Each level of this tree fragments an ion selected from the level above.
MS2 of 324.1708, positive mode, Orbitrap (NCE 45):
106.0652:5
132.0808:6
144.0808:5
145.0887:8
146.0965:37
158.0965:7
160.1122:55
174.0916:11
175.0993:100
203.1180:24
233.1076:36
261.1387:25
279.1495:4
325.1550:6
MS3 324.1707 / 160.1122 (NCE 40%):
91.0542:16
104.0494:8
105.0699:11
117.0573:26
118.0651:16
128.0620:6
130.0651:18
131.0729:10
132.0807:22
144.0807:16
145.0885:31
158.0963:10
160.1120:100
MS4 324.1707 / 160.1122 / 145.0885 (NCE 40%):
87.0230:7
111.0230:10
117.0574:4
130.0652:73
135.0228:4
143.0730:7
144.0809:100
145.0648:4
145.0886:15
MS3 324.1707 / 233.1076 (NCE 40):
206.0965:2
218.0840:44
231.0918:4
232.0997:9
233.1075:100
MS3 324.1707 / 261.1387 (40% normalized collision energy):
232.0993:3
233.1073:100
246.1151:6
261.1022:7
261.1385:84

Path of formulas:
C19H22N3O2+, minus C8H8N2O2 gives C11H14N+, minus CH3 gives C10H11N+
C19H22N3O2+, minus C3H9NO2 gives C16H13N2+
C19H22N3O2+, minus CH5NO2 gives C18H17N2+
Name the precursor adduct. [M+H]+
Proposed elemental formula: C19H21N3O2
Q: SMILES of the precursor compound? Cc1ccc(NC2CCCN(c3ccccc3)C2=O)cc1C(N)=O
